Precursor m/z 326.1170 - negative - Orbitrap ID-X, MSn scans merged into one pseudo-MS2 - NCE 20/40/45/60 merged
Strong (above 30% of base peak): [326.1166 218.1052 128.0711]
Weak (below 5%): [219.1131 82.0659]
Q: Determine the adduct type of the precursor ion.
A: [M-H]-
Q: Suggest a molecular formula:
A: C14H21N3O4S
Q: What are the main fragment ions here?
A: 218.1052 C12H14N2O2-, 128.0711 C6H10NO2-
Q: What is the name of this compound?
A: 3-((Dimethylsulfamoyl)amino)phenyl piperidine-1-carboxylate
Q: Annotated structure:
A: CN(C)S(=O)(=O)Nc1cccc(OC(=O)N2CCCCC2)c1
